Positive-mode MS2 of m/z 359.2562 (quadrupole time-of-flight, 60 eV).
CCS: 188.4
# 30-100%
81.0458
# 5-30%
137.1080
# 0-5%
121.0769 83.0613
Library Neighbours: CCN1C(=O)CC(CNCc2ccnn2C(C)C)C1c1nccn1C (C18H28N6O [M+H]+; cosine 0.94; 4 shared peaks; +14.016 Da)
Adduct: [M+H]+
Neutral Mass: 358.2481
Formula: C19H30N6O
Groups: lactam, secondary amine, imidazole, pyrazole
Smiles: CCN1C(=O)CC(CNCc2cnn(CC(C)C)c2)C1c1nccn1C
